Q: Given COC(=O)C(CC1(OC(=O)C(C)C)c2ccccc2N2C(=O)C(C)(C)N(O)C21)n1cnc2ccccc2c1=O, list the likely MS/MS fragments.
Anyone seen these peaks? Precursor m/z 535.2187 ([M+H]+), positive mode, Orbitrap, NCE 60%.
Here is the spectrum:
mz = [58.0649, 147.0551, 160.0631, 185.0711, 185.1075, 195.0919, 196.0996, 223.0872]
int = [55, 43, 42, 47, 76, 100, 80, 71]
ion = ["C3H8N+", "C8H7N2O+", "C9H8N2O+", "C11H9N2O+", "C12H13N2+", "C13H11N2+", "C13H12N2+", "C14H11N2O+"]
